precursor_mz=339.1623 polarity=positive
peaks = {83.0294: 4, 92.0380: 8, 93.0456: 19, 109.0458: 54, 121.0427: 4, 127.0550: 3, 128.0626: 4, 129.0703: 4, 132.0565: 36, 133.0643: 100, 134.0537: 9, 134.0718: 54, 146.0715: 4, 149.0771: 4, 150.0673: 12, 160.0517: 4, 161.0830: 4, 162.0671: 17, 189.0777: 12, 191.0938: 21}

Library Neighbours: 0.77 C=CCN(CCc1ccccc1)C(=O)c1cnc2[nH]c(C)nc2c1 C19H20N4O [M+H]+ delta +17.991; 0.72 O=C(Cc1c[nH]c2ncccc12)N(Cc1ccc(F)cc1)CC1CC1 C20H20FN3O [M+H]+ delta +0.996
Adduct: [M+H]+
Formula: C19H19FN4O
Smiles: Cc1nc2cc(C(=O)N(C)C(c3ccc(F)cc3)C3CC3)cnc2[nH]1
Instrument: Bruker timsTOF Pro 2
Collision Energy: 60 eV
Ccs: 185.2
